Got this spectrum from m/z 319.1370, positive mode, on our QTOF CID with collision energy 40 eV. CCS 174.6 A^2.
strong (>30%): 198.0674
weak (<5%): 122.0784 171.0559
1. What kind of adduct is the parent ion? [M+H]+
2. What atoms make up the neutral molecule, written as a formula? C16H16F2N4O
3. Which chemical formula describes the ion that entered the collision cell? C16H17F2N4O+
4. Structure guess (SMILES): O=C(Nc1cnc(-c2ccccc2)nc1)N1CCCC1C(F)F
